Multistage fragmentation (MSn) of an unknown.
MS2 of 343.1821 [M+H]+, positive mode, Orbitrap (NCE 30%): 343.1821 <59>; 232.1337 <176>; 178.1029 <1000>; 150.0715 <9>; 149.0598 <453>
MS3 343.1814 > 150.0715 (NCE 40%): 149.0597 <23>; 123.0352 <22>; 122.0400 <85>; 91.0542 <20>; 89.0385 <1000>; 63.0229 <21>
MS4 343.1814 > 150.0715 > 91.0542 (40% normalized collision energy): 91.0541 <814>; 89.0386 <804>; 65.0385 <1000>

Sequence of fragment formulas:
C20H24FN2O2+ -(C11H15NO2)-> C9H9FN+ -(C2H2FN)-> C7H7+
{"formula": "C20H23FN2O2", "smiles": "COCc1ccc(C(=O)NC2CCCN(c3ccccc3F)C2)cc1"}
